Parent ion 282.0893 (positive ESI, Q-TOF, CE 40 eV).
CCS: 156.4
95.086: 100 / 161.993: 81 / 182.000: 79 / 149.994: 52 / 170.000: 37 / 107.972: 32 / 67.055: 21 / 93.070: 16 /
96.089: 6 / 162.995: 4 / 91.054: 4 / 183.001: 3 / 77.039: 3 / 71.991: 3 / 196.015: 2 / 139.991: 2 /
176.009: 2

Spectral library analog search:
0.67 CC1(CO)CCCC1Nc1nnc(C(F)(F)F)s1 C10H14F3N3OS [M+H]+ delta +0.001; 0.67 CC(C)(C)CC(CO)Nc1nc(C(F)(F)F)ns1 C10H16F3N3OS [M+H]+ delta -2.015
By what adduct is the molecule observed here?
[M+H]+
What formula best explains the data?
C10H14F3N3OS
Formula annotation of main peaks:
182.000 C4H3F3N3S+, 170.000 C3H3F3N3S+, 161.993 C4H2F2N3S+, 149.994 C3H2F2N3S+, 95.086 C7H11+
Give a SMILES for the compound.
OC1CCCCC1CNc1nc(C(F)(F)F)ns1
